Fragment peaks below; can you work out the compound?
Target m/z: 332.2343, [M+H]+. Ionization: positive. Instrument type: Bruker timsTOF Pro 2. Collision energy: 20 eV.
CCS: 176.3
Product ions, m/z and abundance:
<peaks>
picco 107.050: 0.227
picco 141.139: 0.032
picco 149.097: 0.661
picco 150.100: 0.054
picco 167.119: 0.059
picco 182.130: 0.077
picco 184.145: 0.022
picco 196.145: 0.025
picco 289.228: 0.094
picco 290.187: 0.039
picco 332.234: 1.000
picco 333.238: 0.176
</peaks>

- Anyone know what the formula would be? C19H29N3O2
- Top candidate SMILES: CC(C)Oc1ccccc1CNC(=O)N1CCC(N2CCCC2)C1
